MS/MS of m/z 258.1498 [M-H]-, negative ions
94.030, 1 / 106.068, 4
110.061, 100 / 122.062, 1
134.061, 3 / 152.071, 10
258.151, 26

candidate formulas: C16H21NO2 (-0.6 ppm), C6H19F2N7O2 (+1.0 ppm), C13H22FNO3 (-5.0 ppm); 9 CHNOPSFCl formulas within 10 ppm
formula: C16H21NO2
precursor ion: C16H20NO2-
fragments: 152.071 C8H10NO2-, 110.061 C6H8NO-, 106.068 C7H8N-
rdbe: 7
smiles: CC(c1ccccc1)C(CO)NC(=O)C1CC=CC1
instrument: Bruker timsTOF Pro 2
collision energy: 20/40 eV combined
ccs: 163.4
